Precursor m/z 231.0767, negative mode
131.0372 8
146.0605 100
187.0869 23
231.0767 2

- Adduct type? [M-H]-
- What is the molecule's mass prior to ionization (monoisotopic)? 232.0848
- Which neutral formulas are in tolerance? C8H16F3O2P (-0.1 ppm), C7H12F4N2O2 (+2.1 ppm), C10H14F2N2S (-2.6 ppm), C12H12N2O3 (-3.5 ppm), C12H15ClF2 (+4.1 ppm); 8 CHNOPSFCl formulas within 5 ppm
- Anyone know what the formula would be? C12H12N2O3
- Fragmentation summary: 187.0869 C11H11N2O-
- Structural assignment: c1c(C(=O)O)nn(-c2ccc(OC)cc2)c1C
- MS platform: Orbitrap ID-X
- Which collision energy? NCE 15
